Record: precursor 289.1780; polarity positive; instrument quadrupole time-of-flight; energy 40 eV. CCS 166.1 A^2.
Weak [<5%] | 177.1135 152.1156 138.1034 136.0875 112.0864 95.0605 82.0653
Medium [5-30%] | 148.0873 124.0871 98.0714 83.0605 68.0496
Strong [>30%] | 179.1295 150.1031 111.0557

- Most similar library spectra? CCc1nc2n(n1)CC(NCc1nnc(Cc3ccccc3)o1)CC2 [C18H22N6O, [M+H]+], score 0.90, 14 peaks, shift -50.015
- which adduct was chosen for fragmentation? [M+H]+
- Possible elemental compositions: C14H20N6O (+3.0 ppm), C16H26F2S (-5.6 ppm), C19H22F2 (+6.1 ppm), C18H24O3 (-6.3 ppm), C9H20F4N6 (+7.5 ppm); 15 CHNOPSFCl formulas within 10 ppm
- What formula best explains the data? C14H20N6O
- Annotate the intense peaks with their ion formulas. 179.1295 C9H15N4+, 150.1031 C8H12N3+, 111.0557 C5H7N2O+
- Give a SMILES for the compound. o1c(CNC2CCc3nc(CC)nn3C2)nnc1C1CC1
